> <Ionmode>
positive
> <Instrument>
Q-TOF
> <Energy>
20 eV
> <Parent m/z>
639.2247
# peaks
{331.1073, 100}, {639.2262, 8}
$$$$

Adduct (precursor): [2M+Na]+
Formula: C15H17FN2O4
Identify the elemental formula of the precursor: C30H34F2N4NaO8+
